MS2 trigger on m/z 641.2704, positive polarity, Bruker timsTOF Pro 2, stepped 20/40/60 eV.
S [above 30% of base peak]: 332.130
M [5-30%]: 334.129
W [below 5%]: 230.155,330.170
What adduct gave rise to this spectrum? [2M+Na]+. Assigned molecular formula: C16H23NO3S. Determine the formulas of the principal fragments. 332.130 C16H23NNaO3S+. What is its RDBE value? 6.
